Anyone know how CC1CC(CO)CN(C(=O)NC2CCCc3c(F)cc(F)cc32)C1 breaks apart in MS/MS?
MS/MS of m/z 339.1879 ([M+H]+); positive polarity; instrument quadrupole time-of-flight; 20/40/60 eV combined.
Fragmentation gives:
339.188: 763 (C18H25F2N2O2+); 173.129: 96 (C8H17N2O2+); 167.067: 436 (C10H9F2+); 156.103: 49 (C8H14NO2+); 152.044: 30 (C9H6F2+); 147.061: 29; 130.124: 999 (C7H16NO+); 127.037: 372 (C7H5F2+); 112.113: 181 (C7H14N+); 95.087: 52 (C7H11+)
CCS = 178.9
